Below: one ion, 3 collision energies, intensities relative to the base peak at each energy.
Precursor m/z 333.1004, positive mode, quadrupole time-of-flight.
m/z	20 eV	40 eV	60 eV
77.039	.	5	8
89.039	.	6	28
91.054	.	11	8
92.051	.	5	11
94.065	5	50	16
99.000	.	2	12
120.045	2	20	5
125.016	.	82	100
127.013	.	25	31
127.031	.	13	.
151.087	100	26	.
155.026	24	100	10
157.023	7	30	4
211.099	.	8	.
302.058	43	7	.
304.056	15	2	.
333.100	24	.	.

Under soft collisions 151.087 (C8H11N2O+) leads; under hard collisions 125.016 (C7H6Cl+) leads.
{"adduct": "[M+H]+", "fragments": "302.058 C16H13ClNO3+, 155.026 C8H8ClO+, 151.087 C8H11N2O+, 127.031 C7H8Cl+, 125.016 C7H6Cl+, 120.045 C7H6NO+, 99.000 C5H4Cl+, 94.065 C6H8N+", "formula": "C17H17ClN2O3", "smiles": "CNC(=O)c1cccc(NC(=O)Cc2cc(Cl)ccc2OC)c1", "name": "3-[2-(5-chloro-2-methoxyphenyl)acetamido]-N-methylbenzamide"}
